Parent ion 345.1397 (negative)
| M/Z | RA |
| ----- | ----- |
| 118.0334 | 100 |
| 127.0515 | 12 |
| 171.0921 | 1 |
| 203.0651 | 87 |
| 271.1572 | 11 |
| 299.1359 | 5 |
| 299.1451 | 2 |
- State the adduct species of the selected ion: [M-H]-
- Molecular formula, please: C17H22N4O2S
- Functional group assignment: amide, thioether, benzene ring, imidazole
- Propose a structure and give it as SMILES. CCNC(=O)CNC(=O)CSc1nccn1-c1ccc(C)cc1C
- Which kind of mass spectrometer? Bruker timsTOF Pro 2
- CE: 20 eV
- CCS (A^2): 182.2
